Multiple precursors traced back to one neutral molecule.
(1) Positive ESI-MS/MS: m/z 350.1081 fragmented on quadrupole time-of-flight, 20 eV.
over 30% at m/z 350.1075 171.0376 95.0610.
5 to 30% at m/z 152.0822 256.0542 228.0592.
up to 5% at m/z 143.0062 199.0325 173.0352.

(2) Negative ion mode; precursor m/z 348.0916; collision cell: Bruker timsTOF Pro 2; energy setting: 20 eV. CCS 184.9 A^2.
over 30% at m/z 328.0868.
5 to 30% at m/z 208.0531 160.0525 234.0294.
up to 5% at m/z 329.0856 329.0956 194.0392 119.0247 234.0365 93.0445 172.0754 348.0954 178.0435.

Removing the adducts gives 349.1008 from 350.1081 as [M+H]+; 349.0989 from 348.0916 as [M-H]-.
Question: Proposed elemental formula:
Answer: C17H17ClFN3O2
Question: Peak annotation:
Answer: from the [M+H]+ precursor, 256.0542 C12H12ClFNO2+; 228.0592 C11H12ClFNO+; 171.0376 C9H9ClF+; 152.0822 C7H10N3O+
Question: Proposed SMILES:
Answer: CC(C)(C(=O)NCC(=O)Nc1cccnc1)c1ccc(Cl)cc1F
